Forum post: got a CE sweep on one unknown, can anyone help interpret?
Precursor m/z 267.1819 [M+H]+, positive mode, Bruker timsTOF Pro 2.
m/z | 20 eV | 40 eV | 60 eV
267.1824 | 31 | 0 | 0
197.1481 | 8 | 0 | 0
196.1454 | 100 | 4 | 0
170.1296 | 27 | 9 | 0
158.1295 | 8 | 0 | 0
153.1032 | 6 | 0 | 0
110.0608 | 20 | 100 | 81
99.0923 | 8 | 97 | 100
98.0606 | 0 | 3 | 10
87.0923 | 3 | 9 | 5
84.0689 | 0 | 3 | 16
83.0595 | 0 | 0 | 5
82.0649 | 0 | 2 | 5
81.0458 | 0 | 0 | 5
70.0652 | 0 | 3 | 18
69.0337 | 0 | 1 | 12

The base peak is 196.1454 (C10H18N3O+) when the collision energy is low and 99.0923 (C5H11N2+) when it is high.
What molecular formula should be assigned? C13H22N4O2. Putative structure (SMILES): Cc1nc(CN2CCN(C(=O)C(C)N)CC2)oc1C.
